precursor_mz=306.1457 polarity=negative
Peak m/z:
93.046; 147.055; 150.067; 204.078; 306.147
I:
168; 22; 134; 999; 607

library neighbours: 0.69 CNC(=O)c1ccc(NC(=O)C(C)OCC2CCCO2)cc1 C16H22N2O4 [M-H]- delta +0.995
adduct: [M-H]-
neutral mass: 307.1532
candidate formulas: C15H21N3O4 (-0.7 ppm), C9H22N7O3P (+2.6 ppm), C16H22FN3S (+3.7 ppm), C14H24F2NO2P (+5.5 ppm), C11H25N5OS2 (+9.5 ppm); 23 CHNOPSFCl formulas within 10 ppm
formula: C15H21N3O4
smiles: CNC(=O)c1ccc(NC(=O)CCOC2CCOCC2)nc1
instrument: Bruker timsTOF Pro 2
collision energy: stepped 20/40/60 eV
ccs: 179.7
